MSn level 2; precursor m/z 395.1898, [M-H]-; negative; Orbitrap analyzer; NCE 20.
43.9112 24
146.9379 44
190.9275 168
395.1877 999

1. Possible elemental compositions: C21H32O5S (+0.1 ppm), C24H29ClN2O (+0.6 ppm), C15H33N4O4PS (+2.7 ppm); 38 CHNOPSFCl formulas within 5 ppm
2. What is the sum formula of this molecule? C21H32O5S
